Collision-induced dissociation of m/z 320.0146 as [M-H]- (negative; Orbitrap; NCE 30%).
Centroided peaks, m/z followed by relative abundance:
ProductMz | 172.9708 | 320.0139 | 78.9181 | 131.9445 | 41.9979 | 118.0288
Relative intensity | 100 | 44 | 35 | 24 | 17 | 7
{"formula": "C12H12BrN5O", "smiles": "Cc1nn(C)c(C(=O)NN=Cc2cccnc2)c1Br"}
